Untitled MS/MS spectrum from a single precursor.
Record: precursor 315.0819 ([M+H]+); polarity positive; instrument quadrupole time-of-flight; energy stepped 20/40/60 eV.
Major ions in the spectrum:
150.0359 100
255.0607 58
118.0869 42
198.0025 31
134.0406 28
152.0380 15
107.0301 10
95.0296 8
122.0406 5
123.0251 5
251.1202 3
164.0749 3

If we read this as [M+H]+, the neutral should be 315.0819 - 1.0073 = 314.0746 Da.
Mass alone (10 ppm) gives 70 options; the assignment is C13H15FN2O4S, error +3.1 ppm, RDBE 7.
With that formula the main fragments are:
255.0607 C11H12FN2O2S+, loss of C2H4O2
198.0025 C8H5FNO2S+, loss of C5H11NO2
152.0380 C4H10NO3S+, loss of C9H6FNO
134.0406 C8H5FN+, loss of C5H11NO4S
118.0869 C5H12NO2+, loss of C8H4FNO2S
Bond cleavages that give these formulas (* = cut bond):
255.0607 *C(C)N(C)S(=O)(=O)c1c[nH]c2cccc(F)c12
198.0025 *S(=O)(=O)c1c[nH]c2cccc(F)c12
152.0380 *C(=O)C(C)N(C)S(*)(=O)=O
134.0406 *c1c[nH]c2cccc(F)c12
Match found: C13H15FN2O4S / COC(=O)C(C)N(C)S(=O)(=O)c1c[nH]c2cccc(F)c12
